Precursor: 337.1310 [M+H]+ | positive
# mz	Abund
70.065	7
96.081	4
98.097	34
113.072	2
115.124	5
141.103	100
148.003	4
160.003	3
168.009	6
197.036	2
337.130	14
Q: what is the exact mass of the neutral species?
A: 336.1232
Q: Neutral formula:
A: C13H19F3N4OS
Q: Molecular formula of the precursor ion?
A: C13H20F3N4OS+
Q: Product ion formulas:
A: 141.103 C7H13N2O+, 98.097 C6H12N+, 70.065 C4H8N+
Q: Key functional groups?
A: tertiary amine, urea, piperidine, thiazole, trifluoromethyl
Q: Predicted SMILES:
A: CN1CCC(NC(=O)NCCc2nc(C(F)(F)F)cs2)CC1
Q: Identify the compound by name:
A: 1-(1-methylpiperidin-4-yl)-3-{2-[4-(trifluoromethyl)-1,3-thiazol-2-yl]ethyl}urea
Q: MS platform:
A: Bruker timsTOF Pro 2
Q: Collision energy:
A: stepped 20/40/60 eV
Q: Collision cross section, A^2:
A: 170.1
